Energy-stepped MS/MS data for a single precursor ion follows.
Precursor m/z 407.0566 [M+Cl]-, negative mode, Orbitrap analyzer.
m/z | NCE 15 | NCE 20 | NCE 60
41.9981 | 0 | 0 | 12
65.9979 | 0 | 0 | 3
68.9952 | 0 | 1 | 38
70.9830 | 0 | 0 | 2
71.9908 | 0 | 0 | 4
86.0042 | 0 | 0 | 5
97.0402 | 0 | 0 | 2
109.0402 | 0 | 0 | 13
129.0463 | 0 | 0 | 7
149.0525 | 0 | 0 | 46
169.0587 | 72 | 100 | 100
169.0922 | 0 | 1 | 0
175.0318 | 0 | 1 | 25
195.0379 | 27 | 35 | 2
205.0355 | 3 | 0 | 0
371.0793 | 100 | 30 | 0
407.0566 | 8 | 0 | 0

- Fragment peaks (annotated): 371.0793 C15H14F3N4O2S-; 109.0402 C5H5N2O-; 68.9952 CF3-; 41.9981 CNO-
- Neutral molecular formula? C15H15F3N4O2S
- Candidate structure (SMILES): CC(NC(=O)Nc1csnc1-c1ccccc1)C(=O)NCC(F)(F)F
